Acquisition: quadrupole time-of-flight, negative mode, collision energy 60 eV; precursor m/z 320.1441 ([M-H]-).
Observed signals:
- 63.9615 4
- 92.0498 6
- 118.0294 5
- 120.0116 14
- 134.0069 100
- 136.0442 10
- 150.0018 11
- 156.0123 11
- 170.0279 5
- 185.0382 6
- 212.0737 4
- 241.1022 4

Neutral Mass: 321.1511
Formula: C16H23N3O2S
Smiles: CC(C)(C)NS(=O)(=O)c1ccccc1CNCc1ccc[nH]1
Name: N-tert-butyl-2-({[(1H-pyrrol-2-yl)methyl]amino}methyl)benzene-1-sulfonamide
